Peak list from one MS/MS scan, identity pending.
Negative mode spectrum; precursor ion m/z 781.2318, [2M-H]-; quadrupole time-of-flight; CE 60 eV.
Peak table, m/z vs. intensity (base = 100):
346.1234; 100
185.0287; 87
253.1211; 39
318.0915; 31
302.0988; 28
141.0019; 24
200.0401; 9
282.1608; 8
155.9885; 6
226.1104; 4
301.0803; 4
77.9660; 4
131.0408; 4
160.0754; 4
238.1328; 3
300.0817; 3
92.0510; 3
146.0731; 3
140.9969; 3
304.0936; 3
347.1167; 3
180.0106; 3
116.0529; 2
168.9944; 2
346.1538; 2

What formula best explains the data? C18H21N3O5S
Candidate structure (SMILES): c1c(S(=O)(=O)N2CC=C(c3ccnn3C)CC2)ccc(OCC)c1C(=O)O
